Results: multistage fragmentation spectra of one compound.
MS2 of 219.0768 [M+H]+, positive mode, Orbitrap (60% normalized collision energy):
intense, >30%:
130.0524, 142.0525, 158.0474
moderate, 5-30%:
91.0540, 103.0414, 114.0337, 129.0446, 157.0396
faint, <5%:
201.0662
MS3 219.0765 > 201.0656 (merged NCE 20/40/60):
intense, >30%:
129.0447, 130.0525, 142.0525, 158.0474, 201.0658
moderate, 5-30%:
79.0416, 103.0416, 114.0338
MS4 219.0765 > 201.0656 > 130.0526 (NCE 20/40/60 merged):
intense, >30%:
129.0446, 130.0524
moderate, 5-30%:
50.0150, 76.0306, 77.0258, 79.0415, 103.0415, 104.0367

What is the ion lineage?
C11H11N2O3+ -(H2O)-> C11H9N2O2+ -(C3H3O2)-> C8H6N2+
{"formula": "C11H10N2O3", "smiles": "COc1ccc(-n2ccc(C(=O)O)n2)cc1"}
